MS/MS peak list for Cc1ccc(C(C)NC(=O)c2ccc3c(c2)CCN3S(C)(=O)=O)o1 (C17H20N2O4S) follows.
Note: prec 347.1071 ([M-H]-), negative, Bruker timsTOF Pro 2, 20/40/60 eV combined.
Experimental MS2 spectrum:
78.985:15[CH3O2S-] 116.051:13[C8H6N-] 118.067:5[C8H8N-] 132.044:6[C8H6NO-] 143.060:6[C9H7N2-] 196.040:5 268.123:100[C16H16N2O2-] 347.107:64[C17H19N2O4S-]
